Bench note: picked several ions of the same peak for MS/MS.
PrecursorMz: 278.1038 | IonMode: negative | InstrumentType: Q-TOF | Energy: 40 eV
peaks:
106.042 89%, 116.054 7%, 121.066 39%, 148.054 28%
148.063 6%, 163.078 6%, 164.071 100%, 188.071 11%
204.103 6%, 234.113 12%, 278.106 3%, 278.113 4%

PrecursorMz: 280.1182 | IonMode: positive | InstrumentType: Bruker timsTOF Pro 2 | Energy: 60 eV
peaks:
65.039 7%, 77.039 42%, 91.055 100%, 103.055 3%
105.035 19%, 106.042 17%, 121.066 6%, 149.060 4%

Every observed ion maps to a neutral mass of 279.1111 from 278.1038 as [M-H]-; 279.1109 from 280.1182 as [M+H]+.
1. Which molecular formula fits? C14H17NO5
2. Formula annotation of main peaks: from the [M-H]- precursor, 234.113 C13H16NO3-, 164.071 C9H10NO2-, 148.054 C9H8O2-, 121.066 C8H9O-, 106.042 C7H6O-
3. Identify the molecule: rac-(2R,3S)-3-(3-methoxy-4-methylbenzamido)oxolane-2-carboxylic acid
4. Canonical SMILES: COc1cc(C(=O)NC2CCOC2C(=O)O)ccc1C
